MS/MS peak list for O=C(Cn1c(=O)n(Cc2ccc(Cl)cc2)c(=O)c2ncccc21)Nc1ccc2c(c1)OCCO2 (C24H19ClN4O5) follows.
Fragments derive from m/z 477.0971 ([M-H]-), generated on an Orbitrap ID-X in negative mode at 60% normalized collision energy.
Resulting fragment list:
HIGH [>30%] | 201.0182; 202.0260; 286.0397
MID [5-30%] | 44.9979; 119.0250; 133.0407; 146.0363; 157.0282; 326.0348
LOW [<5%] | 41.9983; 93.0456; 122.0249; 270.0450; 271.0279; 286.0008; 289.0394
